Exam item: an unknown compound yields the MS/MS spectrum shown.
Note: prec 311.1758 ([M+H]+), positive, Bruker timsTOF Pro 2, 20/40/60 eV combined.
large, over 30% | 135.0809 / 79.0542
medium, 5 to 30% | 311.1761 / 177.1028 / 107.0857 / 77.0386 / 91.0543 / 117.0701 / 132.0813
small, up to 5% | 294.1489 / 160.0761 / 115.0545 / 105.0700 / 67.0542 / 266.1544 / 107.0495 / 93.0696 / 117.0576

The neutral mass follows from [M+H]+ as 311.1758 - 1.0073 = 310.1685 Da.
Mass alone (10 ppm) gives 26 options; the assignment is C19H22N2O2, error +1.3 ppm, RDBE 10.
With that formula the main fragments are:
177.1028 C10H13N2O+, loss of C9H10O
135.0809 C9H11O+, loss of C10H12N2O
107.0857 C8H11+, loss of C11H12N2O2
79.0542 C6H7+, loss of C13H16N2O2
77.0386 C6H5+, loss of C13H18N2O2; phenyl
Assign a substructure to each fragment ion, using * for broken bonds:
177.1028 *N1CC(C(N)=O)Cc2ccccc21
135.0809 *C(=O)C1C2C3CCC(C3)C12
107.0857 *C1C2C3CCC(C3)C12
77.0386 *c1ccccc1*
Record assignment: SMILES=NC(=O)C1Cc2ccccc2N(C(=O)C2C3C4CCC(C4)C23)C1; formula=C19H22N2O2
